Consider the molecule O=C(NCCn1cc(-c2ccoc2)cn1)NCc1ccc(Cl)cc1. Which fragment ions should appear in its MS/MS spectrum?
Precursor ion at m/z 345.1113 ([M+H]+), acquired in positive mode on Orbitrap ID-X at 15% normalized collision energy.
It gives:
pico 125.0152 intens. 4
pico 142.0417 intens. 8
pico 178.0974 intens. 77
pico 204.0767 intens. 100
pico 211.0633 intens. 10
pico 345.1103 intens. 14
